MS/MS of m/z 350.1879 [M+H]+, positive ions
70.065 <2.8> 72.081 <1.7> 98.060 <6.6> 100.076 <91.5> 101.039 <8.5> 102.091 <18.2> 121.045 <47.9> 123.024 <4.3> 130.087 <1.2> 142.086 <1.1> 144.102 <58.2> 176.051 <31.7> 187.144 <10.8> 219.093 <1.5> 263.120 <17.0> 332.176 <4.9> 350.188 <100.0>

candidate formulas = C19H28NO3P (-0.2 ppm), C18H24FN3O3 (+1.3 ppm), C18H24F5N (-6.5 ppm), C15H28FN3O3S (-8.4 ppm); 38 CHNOPSFCl formulas within 10 ppm
formula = C18H24FN3O3
neutral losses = H2O (water) to 332.176; C4H9NO (morpholine) to 263.120
smiles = CN(Cc1ncc(-c2ccccc2F)o1)CC(O)CN1CCOCC1
name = 1-({[5-(2-fluorophenyl)-1,3-oxazol-2-yl]methyl}(methyl)amino)-3-(morpholin-4-yl)propan-2-ol
instrument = Bruker timsTOF Pro 2
collision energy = stepped 20/40/60 eV
ccs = 182.5
